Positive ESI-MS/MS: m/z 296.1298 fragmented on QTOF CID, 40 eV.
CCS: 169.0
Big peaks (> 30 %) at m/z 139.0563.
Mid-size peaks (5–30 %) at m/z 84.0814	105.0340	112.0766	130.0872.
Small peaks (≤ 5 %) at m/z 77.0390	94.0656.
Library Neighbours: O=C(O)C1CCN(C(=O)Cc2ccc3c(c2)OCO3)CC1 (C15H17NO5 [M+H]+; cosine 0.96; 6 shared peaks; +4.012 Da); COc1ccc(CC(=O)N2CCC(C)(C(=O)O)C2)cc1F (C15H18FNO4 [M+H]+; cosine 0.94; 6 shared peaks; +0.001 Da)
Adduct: [M+H]+
Candidate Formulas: C15H18FNO4 (+1.8 ppm), C13H23F2NS2 (-5.0 ppm), C10H18F5NO3 (+6.2 ppm); 26 CHNOPSFCl formulas within 10 ppm
Formula: C15H18FNO4
Name: 1-[2-(3-fluoro-4-methoxyphenyl)acetyl]piperidine-4-carboxylic acid
Smiles: COc1ccc(CC(=O)N2CCC(C(=O)O)CC2)cc1F
